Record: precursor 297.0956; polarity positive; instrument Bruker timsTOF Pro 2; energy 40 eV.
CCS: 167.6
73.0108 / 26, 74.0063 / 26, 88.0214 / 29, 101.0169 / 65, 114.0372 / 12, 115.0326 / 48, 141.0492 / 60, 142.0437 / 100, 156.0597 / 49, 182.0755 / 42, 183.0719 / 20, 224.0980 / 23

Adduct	[M+H]+
Formula	C11H16N6S2
Precursor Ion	C11H17N6S2+
Smiles	Cc1nsc(N2CCN(c3nc(C)ns3)C(C)C2)n1
